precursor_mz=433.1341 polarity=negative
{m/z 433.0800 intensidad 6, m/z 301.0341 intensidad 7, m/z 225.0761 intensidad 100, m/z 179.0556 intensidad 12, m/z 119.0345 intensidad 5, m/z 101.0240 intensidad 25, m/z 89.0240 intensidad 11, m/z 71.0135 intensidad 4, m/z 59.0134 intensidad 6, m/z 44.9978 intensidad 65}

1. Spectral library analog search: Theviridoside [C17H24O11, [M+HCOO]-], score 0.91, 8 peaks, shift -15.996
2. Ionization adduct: [M+HCOO]-
3. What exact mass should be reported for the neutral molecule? 388.1369
4. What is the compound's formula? C17H24O10
5. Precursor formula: C18H25O12-
6. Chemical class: Terpene glycosides
7. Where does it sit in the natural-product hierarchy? Terpenoids > Monoterpenoids > Iridoids monoterpenoids
8. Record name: Verbenalin
9. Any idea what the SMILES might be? COC(=O)C1=COC(OC2OC(CO)C(O)C(O)C2O)C2C(C)CC(=O)C12
10. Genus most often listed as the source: Verbena
11. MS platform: Orbitrap ID-X
12. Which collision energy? NCE 20
